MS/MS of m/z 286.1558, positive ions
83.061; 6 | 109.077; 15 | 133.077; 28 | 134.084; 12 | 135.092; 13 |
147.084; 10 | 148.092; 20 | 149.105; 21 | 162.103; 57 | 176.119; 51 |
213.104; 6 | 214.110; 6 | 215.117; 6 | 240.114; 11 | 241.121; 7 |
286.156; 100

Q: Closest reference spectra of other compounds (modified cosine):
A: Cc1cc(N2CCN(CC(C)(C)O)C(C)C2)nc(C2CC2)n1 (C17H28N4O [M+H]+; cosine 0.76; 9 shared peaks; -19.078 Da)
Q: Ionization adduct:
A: [M+H]+
Q: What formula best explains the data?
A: C16H19N3O2
Q: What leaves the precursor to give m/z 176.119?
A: C6H6O2
Q: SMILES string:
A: C1COC(c2ccco2)CN1c1cc(C)nc(C2CC2)n1
Q: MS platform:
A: Bruker timsTOF Pro 2
Q: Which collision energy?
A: 40 eV
Q: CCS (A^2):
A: 168.0
